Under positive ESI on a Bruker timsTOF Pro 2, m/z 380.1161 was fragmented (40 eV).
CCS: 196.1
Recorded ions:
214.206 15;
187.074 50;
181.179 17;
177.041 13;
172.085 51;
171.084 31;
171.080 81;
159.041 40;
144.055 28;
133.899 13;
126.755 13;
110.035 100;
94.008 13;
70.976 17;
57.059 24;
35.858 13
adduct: [M+H]+
formula: C18H21NO6S
smiles: Cc1ccc(S(=O)(=O)Nc2ccc(C(=O)O)cc2OCCCO)c(C)c1
name: 4-(2,4-dimethylbenzenesulfonamido)-3-(3-hydroxypropoxy)benzoic acid
